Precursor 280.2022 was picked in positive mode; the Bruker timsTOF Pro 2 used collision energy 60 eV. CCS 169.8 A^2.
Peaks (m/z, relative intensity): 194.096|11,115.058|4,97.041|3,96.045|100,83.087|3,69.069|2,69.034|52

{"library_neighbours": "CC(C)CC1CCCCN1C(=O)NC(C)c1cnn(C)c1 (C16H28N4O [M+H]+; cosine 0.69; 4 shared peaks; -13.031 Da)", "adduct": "[M+H]+", "neutral_mass": "279.1947", "candidate_formulas": "C15H25N3O2 (+0.9 ppm), C12H26FN3O3 (-3.2 ppm), C13H30NO3P (-5.0 ppm), C8H22FN9O (+6.4 ppm); 8 CHNOPSFCl formulas within 10 ppm", "formula": "C15H25N3O2", "fragments": "96.045 C5H6NO+, 83.087 C6H11+, 69.034 C4H5O+", "smiles": "Cc1ocnc1CNC(=O)NC1CCCCC1C(C)C", "name": "3-[(5-methyl-1,3-oxazol-4-yl)methyl]-1-[2-(propan-2-yl)cyclohexyl]urea"}
